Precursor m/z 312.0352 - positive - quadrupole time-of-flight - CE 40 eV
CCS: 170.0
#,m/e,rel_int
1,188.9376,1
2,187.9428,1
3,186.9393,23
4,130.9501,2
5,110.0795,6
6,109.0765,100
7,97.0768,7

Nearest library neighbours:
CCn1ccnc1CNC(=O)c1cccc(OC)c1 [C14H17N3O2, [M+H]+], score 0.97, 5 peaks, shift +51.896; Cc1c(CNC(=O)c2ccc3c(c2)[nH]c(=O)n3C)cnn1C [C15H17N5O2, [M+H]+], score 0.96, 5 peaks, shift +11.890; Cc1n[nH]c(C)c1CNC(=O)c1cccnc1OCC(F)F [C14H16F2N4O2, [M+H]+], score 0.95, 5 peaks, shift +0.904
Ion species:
[M+H]+
Candidate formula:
C12H14BrN3O2
Molecular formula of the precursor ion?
C12H15BrN3O2+
SMILES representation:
Cc1cc(Br)oc1C(=O)NCc1cnn(C)c1C
